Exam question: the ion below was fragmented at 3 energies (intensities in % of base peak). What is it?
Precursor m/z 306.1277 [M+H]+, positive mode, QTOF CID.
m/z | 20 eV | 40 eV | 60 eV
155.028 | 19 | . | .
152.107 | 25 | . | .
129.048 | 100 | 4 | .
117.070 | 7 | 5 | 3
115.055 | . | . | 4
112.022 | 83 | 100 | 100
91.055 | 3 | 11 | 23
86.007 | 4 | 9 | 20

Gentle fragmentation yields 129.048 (C5H9N2S+) as the main ion, while stronger fragmentation makes 112.022 (C5H6NS+) the main ion.
Label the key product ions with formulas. 155.028 C6H7N2OS+, 152.107 C9H14NO+, 129.048 C5H9N2S+, 112.022 C5H6NS+, 91.055 C7H7+, 86.007 C3H4NS+. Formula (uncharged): C15H19N3O2S. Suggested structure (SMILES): CC(NC(=O)NC(CO)Cc1ccccc1)c1nccs1.
